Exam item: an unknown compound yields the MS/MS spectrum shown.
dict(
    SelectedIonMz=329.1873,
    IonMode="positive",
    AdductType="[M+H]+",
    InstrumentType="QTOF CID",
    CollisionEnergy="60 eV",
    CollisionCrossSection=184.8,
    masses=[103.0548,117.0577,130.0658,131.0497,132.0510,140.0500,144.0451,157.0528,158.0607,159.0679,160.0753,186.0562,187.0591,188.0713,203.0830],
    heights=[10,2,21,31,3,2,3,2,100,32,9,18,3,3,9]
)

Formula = C19H24N2O3
Rdbe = 9
Smiles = Cc1nc2ccc(O)cc2cc1C(=O)NC(C1CC1)C(C)(C)CO
